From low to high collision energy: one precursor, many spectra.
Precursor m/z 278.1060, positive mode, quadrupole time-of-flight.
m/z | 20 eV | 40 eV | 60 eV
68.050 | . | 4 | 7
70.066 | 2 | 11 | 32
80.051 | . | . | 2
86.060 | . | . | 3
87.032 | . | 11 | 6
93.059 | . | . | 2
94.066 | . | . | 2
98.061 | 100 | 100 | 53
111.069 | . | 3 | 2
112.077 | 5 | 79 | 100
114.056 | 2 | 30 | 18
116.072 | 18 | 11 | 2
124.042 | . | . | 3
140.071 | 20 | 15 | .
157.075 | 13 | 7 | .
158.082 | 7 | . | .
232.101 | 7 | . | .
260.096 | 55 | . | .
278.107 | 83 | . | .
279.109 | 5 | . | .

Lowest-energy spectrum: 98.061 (C5H8NO+) on top. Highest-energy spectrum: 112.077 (C6H10NO+) on top.
1. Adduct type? [M+H]+
2. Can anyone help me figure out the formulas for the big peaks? 260.096 C11H18NO4S+; 157.075 C7H11NO3+; 140.071 C7H10NO2+; 116.072 C5H10NO2+; 114.056 C5H8NO2+; 112.077 C6H10NO+; 98.061 C5H8NO+; 87.032 C3H5NO2+
3. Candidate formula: C11H19NO5S
4. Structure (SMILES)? C(=O)(O)C1CCN(C(=O)CS(=O)(=O)CC(C)C)C1
